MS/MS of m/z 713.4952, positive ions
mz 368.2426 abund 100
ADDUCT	[2M+Na]+
FORMULA	C19H31N5O
INSTRUMENT	Bruker timsTOF Pro 2
COLLISION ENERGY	20 eV
CCS	272.3
